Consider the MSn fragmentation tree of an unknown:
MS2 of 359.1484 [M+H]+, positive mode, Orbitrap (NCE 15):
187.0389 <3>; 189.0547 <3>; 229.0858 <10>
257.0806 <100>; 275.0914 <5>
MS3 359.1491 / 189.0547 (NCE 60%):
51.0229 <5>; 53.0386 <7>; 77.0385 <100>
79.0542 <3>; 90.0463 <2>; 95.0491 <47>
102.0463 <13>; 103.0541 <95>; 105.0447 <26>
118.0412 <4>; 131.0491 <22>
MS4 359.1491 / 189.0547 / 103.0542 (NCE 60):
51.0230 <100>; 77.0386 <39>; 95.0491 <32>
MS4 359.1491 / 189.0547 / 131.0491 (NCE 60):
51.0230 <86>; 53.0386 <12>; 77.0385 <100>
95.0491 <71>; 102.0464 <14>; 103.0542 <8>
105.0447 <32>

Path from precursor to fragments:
C20H23O6+, minus C9H14O3 gives C11H9O3+, minus C3H2O3 gives C8H7+
C20H23O6+, minus C9H14O3 gives C11H9O3+, minus C2H2O2 gives C9H7O+
formula: C20H22O6
smiles: C=C1COC(c2c(OC)ccc3ccc(=O)oc23)C1OC(=O)CC(C)C
